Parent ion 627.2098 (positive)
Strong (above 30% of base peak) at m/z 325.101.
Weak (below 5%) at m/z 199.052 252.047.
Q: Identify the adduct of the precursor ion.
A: [2M+Na]+
Q: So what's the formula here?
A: C13H19FN2O3S
Q: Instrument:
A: Bruker timsTOF Pro 2
Q: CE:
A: 20/40/60 eV combined
Q: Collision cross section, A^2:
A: 233.2
